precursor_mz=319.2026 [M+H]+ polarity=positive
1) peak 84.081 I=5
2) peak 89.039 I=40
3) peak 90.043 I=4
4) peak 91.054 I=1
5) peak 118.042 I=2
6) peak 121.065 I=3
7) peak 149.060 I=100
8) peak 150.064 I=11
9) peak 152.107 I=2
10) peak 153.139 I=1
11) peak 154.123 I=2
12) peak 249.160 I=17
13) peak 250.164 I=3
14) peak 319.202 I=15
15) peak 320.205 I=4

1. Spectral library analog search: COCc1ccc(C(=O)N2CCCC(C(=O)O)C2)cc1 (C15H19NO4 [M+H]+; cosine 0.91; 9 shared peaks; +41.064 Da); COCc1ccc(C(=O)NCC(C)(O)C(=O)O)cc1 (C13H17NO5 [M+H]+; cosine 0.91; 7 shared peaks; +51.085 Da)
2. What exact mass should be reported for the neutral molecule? 318.1943
3. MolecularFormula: C18H26N2O3
4. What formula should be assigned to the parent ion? C18H27N2O3+
5. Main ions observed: 249.160 C14H21N2O2+; 149.060 C9H9O2+; 121.065 C8H9O+; 89.039 C7H5+; 84.081 C5H10N+
6. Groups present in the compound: amide; methoxy; benzene ring; piperidine
7. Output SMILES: COCc1ccc(C(=O)NC2CCN(C(=O)C(C)C)CC2)cc1
8. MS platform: Bruker timsTOF Pro 2
9. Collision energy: stepped 20/40/60 eV
10. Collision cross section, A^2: 183.7
